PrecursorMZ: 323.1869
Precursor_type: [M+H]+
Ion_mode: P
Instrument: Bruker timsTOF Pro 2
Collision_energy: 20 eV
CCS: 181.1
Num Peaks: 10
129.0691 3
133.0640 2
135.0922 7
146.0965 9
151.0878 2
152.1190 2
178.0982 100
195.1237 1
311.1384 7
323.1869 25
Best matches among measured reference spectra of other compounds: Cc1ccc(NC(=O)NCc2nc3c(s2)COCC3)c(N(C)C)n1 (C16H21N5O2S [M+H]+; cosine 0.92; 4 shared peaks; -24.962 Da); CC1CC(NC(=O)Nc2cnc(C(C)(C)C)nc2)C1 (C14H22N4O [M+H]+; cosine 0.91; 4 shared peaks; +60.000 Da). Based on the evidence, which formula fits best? C19H22N4O. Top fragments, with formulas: 178.0982 C9H12N3O+; 146.0965 C10H12N+; 135.0922 C8H11N2+. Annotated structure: O=C(NC1C2Cc3ccccc3C21)N1CCC(c2ccn[nH]2)CC1.
